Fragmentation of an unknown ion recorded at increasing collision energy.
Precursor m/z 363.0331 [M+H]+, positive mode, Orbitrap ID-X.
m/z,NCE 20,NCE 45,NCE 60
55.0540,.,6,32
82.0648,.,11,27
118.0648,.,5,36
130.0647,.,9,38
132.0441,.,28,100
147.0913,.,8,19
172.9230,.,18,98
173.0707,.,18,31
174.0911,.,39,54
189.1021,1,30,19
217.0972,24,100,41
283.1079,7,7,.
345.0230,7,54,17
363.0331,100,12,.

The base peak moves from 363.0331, C16H16BrN2O3+, at the lowest energy to 132.0441, C8H6NO+, at the highest.
Fragments	345.0230 C16H14BrN2O2+, 217.0972 C12H13N2O2+, 189.1021 C11H13N2O+, 174.0911 C11H12NO+, 173.0707 C10H9N2O+, 172.9230 C5H2BrO2+, 147.0913 C9H11N2+, 132.0441 C8H6NO+
Formula	C16H15BrN2O3
Smiles	O=C(Nc1cccc(N2CCCCC2=O)c1)c1ccc(Br)o1
